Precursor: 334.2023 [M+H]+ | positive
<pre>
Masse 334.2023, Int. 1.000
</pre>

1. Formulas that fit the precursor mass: C12H24F5N5 (-0.5 ppm), C20H23N5 (-1.0 ppm), C17H32FNS2 (-3.0 ppm), C17H24FN5O (-4.4 ppm); 9 CHNOPSFCl formulas within 5 ppm
2. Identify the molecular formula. C20H23N5
3. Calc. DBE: 12
4. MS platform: Orbitrap ID-X
5. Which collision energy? NCE 20
